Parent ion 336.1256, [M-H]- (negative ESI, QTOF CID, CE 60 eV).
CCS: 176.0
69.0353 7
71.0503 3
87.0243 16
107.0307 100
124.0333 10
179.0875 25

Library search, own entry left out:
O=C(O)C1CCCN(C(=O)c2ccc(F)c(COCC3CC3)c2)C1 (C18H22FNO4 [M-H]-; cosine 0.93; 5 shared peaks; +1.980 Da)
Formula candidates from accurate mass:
C17H20FNO5 (+1.0 ppm), C11H24N5O3PS (-2.6 ppm), C11H21FN5O4P (+4.0 ppm), C20H19NO4 (+4.4 ppm), C13H21F6NS (+8.9 ppm); 56 CHNOPSFCl formulas within 10 ppm
Deduce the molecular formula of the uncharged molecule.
C17H20FNO5
What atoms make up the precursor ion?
C17H19FNO5-
Annotate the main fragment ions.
179.0875 C11H12FO-, 124.0333 C7H5FO-, 107.0307 C7H4F-, 87.0243 C7H3-, 69.0353 C4H5O-
Give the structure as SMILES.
O=C(O)C1COCCN1C(=O)c1ccc(F)c(COCC2CC2)c1
